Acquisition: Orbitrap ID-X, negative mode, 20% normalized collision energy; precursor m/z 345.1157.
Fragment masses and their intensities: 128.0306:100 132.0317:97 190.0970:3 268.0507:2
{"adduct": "[M-H]-", "neutral_mass": "346.1241", "precursor_ion": "C17H15F2N4O2-", "fragments": "190.0970 C10H12N3O-; 132.0317 C7H4N2O-; 128.0306 C6H4F2N-", "formula": "C17H16F2N4O2", "rdbe": "11", "groups": "tertiary amine, urea, benzene ring, aryl fluoride", "smiles": "CN(C)Cc1noc2ccc(NC(=O)Nc3c(F)cccc3F)cc12"}
